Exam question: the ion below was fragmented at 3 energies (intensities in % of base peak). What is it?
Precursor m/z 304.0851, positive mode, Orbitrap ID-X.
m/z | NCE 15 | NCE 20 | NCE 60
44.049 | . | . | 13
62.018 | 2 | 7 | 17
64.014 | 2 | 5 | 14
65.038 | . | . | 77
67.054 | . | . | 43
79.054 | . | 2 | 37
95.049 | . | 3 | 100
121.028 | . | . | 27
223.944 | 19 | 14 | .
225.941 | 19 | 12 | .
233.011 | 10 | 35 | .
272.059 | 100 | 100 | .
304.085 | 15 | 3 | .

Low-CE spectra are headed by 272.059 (C11H14NO5S+); high-CE spectra are headed by 95.049 (C6H7O+).
1. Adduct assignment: [M+H]+
2. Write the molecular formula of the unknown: C12H17NO6S
3. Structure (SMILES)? COCCN(C)S(=O)(=O)c1ccc(C(=O)O)cc1OC
